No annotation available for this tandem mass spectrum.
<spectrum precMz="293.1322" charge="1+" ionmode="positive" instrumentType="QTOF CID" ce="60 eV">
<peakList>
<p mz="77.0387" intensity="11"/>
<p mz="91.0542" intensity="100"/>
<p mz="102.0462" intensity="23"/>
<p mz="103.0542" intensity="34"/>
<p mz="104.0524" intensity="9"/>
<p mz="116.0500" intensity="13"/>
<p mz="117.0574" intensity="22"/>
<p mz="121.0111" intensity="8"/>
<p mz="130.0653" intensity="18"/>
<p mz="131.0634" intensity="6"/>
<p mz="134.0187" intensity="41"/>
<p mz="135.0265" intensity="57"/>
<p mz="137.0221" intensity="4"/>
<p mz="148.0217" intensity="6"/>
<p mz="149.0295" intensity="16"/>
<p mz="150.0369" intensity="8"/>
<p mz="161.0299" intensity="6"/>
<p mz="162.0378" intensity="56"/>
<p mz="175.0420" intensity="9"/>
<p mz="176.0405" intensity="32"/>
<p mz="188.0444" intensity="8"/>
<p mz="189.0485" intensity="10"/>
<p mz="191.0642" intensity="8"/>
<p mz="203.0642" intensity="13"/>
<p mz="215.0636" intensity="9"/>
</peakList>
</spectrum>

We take [M+H]+, so the intact neutral weighs 293.1322 - 1.0073 = 292.1249 Da.
Tolerance 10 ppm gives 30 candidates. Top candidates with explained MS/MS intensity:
C13H14F2N6 +0.4 ppm, 45%
C15H20N2O2S +1.3 ppm, 96%
C8H17FN8OS +6.6 ppm, 92%
C13H19F3N2S +9.7 ppm, 64%
Result: C15H20N2O2S explains the most MS/MS signal at +1.3 ppm, RDBE 7.
So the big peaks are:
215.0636 C12H11N2S+, loss of C3H10O2
203.0642 C11H11N2S+, loss of C4H10O2
191.0642 C10H11N2S+, loss of C5H10O2
189.0485 C10H9N2S+, loss of C5H12O2
176.0405 C9H8N2S+, loss of C6H13O2
162.0378 C9H8NS+, loss of C6H13NO2
161.0299 C9H7NS+, loss of C6H14NO2
77.0387 C6H5+, loss of C9H16N2O2S; phenyl
Which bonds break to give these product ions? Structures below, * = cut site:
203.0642 *CN(C)c1ncc(-c2ccccc2)s1
191.0642 *N(C)c1ncc(-c2ccccc2)s1
189.0485 *N(C)c1ncc(-c2ccccc2)s1
176.0405 *N(*)c1ncc(-c2ccccc2)s1
In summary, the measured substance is CN(CC(C)(CO)CO)c1ncc(-c2ccccc2)s1, of composition C15H20N2O2S.
